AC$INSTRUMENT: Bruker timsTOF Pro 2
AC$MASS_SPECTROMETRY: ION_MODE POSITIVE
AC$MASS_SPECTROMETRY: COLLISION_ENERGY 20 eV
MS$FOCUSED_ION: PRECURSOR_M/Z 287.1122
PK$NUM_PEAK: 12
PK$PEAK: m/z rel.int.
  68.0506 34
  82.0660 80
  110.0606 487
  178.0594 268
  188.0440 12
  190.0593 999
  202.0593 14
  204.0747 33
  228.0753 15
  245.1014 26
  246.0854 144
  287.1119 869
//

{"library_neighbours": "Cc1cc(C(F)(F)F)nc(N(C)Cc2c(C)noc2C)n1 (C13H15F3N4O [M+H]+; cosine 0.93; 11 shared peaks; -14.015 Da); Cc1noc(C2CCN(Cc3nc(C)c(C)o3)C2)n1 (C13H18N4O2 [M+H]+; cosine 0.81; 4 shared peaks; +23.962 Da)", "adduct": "[M+H]+", "formula": "C12H13F3N4O", "groups": "pyrimidine; trifluoromethyl", "smiles": "Cc1noc(C)c1CN(C)c1nccc(C(F)(F)F)n1"}
